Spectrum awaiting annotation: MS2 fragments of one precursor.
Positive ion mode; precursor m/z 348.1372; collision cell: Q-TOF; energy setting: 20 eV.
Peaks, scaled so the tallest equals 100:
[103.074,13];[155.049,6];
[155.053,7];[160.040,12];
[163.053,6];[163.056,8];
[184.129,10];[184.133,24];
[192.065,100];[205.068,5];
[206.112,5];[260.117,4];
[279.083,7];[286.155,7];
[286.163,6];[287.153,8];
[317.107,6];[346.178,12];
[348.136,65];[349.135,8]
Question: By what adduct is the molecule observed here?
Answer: [M+H]+
Question: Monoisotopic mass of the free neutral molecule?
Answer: 347.1304
Question: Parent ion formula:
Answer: C17H22N3O3S+
Question: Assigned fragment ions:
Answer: 192.065 C10H10NO3+; 160.040 C9H6NO2+; 155.049 C11H7O+
Question: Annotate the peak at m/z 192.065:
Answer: C10H10NO3+
Question: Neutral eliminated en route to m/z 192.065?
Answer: C7H12N2S
Question: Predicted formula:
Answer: C17H21N3O3S
Question: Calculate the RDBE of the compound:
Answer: 9
Question: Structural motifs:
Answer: ester; amide; methoxy; benzene ring
Question: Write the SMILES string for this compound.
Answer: CCc1nnsc1C(=O)N(c1ccc(C(=O)OC)cc1C)C(C)C
